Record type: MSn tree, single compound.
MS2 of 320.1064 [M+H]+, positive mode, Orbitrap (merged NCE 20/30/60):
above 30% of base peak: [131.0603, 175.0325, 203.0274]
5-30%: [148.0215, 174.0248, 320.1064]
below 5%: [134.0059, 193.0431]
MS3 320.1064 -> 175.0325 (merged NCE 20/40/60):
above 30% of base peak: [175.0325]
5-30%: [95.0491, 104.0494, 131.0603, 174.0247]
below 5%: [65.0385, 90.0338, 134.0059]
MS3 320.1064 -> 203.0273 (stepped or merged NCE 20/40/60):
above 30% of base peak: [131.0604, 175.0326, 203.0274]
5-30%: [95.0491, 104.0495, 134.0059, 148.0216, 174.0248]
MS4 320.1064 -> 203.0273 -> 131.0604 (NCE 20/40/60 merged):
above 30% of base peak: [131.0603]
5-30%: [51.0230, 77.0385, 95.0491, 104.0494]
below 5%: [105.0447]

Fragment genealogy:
C15H18N3O3S+ -(C6H11NO3)-> C9H7N2S+
C15H18N3O3S+ -(C5H11NO2)-> C10H7N2OS+ -(C2OS)-> C8H7N2+
Top-ranked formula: C15H17N3O3S. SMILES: O=C(NCC1COCCO1)c1cccc(Nc2nccs2)c1.
